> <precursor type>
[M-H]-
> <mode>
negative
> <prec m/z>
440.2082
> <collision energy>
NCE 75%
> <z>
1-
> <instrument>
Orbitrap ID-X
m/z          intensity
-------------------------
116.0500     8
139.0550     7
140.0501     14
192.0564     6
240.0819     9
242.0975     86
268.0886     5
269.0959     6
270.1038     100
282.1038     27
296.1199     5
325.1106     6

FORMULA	C26H27N5O2
GROUPS	amide, tertiary amine, benzene ring, pyridine, morpholine, pyrazole
SMILES	O=C(NCCCN1CCOCC1)c1cc(-c2ccccc2)nc2n[nH]c(-c3ccccc3)c12
NAME	N-[3-(MORPHOLIN-4-YL)PROPYL]-3,6-DIPHENYL-2H-PYRAZOLO[3,4-B]PYRIDINE-4-CARBOXAMIDE
